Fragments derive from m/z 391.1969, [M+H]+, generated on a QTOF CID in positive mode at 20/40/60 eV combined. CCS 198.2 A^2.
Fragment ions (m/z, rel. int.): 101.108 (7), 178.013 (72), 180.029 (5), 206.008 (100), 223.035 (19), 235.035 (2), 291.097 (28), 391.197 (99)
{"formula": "C20H27FN4OS", "groups": "amide; tertiary amine; benzene ring; piperazine; thiazole; aryl fluoride", "smiles": "CC(C)C(CNC(=O)c1cnc(-c2ccccc2F)s1)N1CCN(C)CC1", "name": "2-(2-fluorophenyl)-N-[3-methyl-2-(4-methylpiperazin-1-yl)butyl]-1,3-thiazole-5-carboxamide"}
